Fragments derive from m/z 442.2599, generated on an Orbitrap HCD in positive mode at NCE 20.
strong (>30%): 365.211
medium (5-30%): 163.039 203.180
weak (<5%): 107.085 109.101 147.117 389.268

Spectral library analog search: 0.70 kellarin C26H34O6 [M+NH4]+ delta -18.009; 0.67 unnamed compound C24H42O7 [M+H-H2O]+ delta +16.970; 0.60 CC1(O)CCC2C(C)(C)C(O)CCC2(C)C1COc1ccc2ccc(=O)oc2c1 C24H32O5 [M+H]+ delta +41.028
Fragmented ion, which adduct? [M+NH4]+
Formula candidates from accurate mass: C27H28N4O (-0.6 ppm), C26H32O5 (+2.6 ppm), C15H31F2N8O2P (-3.5 ppm), C21H33ClN4O3 (+4.6 ppm); 44 CHNOPSFCl formulas within 5 ppm
Formula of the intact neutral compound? C26H32O5
Can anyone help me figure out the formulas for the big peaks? 365.211 C24H29O3+, 203.180 C15H23+, 163.039 C9H7O3+
Total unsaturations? 11
Substructure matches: ester; benzene ring
Record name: Coumarin, 7-((decahydro-6-hydroxy-5,5,8a-trimethyl-2-methylene-1-naphthyl)methoxy)-, acetate
Propose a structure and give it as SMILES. C=C1CCC2C(C)(C)C(OC(C)=O)CCC2(C)C1COc1ccc2ccc(=O)oc2c1
Which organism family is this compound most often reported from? Apiaceae
